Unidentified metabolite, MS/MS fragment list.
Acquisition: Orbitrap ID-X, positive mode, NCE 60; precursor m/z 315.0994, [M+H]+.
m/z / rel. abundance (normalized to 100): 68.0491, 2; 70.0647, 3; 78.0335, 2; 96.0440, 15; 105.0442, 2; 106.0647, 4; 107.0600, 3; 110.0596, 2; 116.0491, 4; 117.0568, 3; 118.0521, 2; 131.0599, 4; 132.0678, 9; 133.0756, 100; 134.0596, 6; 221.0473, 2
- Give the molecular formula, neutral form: C16H15ClN4O
- Putative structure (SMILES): CN(c1nc2ccc(Cl)cc2o1)C1CN(c2ccccn2)C1
